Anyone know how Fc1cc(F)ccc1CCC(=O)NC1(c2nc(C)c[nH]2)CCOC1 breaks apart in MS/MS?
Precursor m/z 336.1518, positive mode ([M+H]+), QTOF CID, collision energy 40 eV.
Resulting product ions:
(83.0609 : 2) C4H7N2+; (95.0606 : 6) C5H7N2+; (109.0766 : 10); (121.0765 : 8) C7H9N2+; (122.0846 : 7); (123.0557 : 27) C6H7N2O+; (123.0921 : 54) C7H11N2+; (127.0357 : 8) C7H5F2+; (133.0768 : 5); (141.0517 : 9) C8H7F2+; (151.0872 : 100); (186.0737 : 4) C9H10F2NO+
